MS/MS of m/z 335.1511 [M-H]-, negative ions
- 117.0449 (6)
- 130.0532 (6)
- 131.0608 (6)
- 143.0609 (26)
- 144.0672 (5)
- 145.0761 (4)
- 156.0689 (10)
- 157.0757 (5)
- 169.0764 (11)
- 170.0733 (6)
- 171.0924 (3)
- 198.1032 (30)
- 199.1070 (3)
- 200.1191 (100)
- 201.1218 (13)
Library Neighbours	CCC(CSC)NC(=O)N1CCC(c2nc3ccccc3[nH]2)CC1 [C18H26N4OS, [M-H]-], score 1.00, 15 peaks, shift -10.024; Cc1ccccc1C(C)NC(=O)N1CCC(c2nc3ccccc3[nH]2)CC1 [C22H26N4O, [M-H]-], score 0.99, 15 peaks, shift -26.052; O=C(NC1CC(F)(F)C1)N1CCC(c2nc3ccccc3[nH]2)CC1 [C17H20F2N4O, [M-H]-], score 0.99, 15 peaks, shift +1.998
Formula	C19H20N4O2
Name	3-[4-(1H-1,3-benzodiazol-2-yl)piperidine-1-carbonyl]-6-methyl-1,2-dihydropyridin-2-one
Smiles	Cc1ccc(C(=O)N2CCC(c3nc4ccccc4[nH]3)CC2)c(=O)[nH]1
Instrument	Bruker timsTOF Pro 2
Collision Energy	60 eV
Ccs	193.8
